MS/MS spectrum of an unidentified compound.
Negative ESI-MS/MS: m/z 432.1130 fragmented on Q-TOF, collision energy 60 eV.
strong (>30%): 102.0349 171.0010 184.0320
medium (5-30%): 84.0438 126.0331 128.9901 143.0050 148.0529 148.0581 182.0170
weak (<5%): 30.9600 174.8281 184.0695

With [M+HCOO]- as the ion type, we get M = 432.1130 - 44.9982 = 387.1148.
Q: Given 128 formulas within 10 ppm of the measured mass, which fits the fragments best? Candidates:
C13H21N7O3S2 +0.2 ppm, 99%
C20H19ClFN3O2 -0.5 ppm, 99%
C21H17N5OS -1.5 ppm, 99%
The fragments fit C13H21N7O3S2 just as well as C20H19ClFN3O2, but the true formula is C20H19ClFN3O2 (-0.5 ppm, RDBE 12).
Fragment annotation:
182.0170 C9H6ClFN-, loss of C12H14N2O4
148.0581 C9H7FN-, loss of C12H13ClN2O4
143.0050 C7H5ClF-, loss of C14H15N3O4
128.9901 C6H3ClF-, loss of C15H17N3O4
102.0349 C7H4N-, loss of C14H16ClFN2O4
84.0438 C4H6NO-, loss of C17H14ClFN2O3
Fragment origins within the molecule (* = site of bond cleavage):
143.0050 *C(*)c1ccc(F)c(Cl)c1
128.9901 *c1ccc(F)c(Cl)c1
102.0349 *c1cccc(C#N)c1
84.0438 *C1CN(*)CCO1
Identified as CC(NC(=O)N1CCOC(c2ccc(F)c(Cl)c2)C1)c1cccc(C#N)c1 (molecular formula C20H19ClFN3O2).
